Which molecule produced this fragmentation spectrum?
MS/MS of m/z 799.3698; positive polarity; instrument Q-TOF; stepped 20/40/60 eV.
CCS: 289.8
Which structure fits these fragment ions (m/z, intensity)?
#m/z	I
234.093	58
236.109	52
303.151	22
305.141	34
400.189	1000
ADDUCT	[2M+H]+
NEUTRAL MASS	399.1808
FORMULA	C22H21N7O
RDBE	16
SMILES	Cc1c(C(=O)N2CCn3cnnc3C2C)nnn1-c1ccc(-c2ccccc2)cc1
